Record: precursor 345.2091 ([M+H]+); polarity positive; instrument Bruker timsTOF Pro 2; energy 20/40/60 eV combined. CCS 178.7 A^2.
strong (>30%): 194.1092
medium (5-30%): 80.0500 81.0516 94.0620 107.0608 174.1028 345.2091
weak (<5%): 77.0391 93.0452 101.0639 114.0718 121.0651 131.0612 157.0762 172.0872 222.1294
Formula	C19H25FN4O
Smiles	CN(Cc1ccc(CO)cc1)CC1CC(F)CN1Cc1ncccn1
